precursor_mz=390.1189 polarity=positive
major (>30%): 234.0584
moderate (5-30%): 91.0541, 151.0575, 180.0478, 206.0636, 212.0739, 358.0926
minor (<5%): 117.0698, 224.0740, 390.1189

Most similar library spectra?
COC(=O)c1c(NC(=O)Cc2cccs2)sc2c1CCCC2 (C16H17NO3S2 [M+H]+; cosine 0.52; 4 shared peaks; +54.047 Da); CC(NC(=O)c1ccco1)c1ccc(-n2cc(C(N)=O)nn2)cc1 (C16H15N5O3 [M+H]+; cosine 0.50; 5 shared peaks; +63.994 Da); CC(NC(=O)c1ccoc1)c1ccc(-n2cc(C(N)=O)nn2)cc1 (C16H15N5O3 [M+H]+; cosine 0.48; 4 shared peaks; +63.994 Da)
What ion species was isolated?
[M+H]+
Formula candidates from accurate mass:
C20H23NO3S2 (-0.8 ppm), C15H15F4N5O3 (+1.3 ppm), C20H21ClFN3S (-3.2 ppm), C14H29Cl2N3OS2 (-3.3 ppm), C12H22ClF2N5O3S (+4.2 ppm); 69 CHNOPSFCl formulas within 5 ppm
Which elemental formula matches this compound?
C20H23NO3S2
Note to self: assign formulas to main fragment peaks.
358.0926 C19H20NO2S2+; 234.0584 C12H12NO2S+; 212.0739 C10H14NO2S+; 206.0636 C11H12NOS+; 91.0541 C7H7+
List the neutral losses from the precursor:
CH4O (methanol) to 358.0926
Compound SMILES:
c1ccc(CSC(C)C(=O)Nc2sc3c(c2C(=O)OC)CCCC3)cc1
MS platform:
Orbitrap ID-X
Energy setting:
20% (normalized)
